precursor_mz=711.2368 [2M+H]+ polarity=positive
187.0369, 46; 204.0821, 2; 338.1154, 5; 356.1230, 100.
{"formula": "C16H16F3N3O3", "smiles": "Cc1cc(C(F)(F)F)ccc1C(=O)NC1COCC1Oc1cn[nH]c1", "instrument": "Bruker timsTOF Pro 2", "collision_energy": "40 eV", "ccs": "242.8"}
